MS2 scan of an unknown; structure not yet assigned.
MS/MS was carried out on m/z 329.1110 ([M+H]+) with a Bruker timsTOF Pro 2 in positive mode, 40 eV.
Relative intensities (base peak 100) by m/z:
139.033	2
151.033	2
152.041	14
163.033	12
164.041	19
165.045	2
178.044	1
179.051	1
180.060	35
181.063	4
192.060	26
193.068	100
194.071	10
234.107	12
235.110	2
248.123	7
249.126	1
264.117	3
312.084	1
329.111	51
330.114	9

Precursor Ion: C13H21N4O2S2+
Fragments: 192.060 C9H10N3S+; 180.060 C8H10N3S+; 164.041 C8H8N2S+
Formula: C13H20N4O2S2
Rdbe: 6
Groups: aniline nitrogen, sulfonamide, thiophene, pyrimidine
Smiles: Cc1nc(NCC(C)(C)CS(N)(=O)=O)c2c(C)csc2n1
